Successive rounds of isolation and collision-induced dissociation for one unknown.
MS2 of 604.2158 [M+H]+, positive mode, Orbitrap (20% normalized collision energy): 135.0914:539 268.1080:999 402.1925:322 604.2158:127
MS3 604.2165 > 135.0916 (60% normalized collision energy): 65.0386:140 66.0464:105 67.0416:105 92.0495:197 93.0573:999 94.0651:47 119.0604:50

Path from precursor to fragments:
C32H29F3N5O4+ -(C24H18F3N3O4)-> C8H11N2+
1. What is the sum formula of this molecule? C32H28F3N5O4
2. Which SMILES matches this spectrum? CCOc1ccc(-n2c(C(C)N(Cc3cccnc3)C(=O)Cc3ccc(OC(F)(F)F)cc3)nc3ncccc3c2=O)cc1
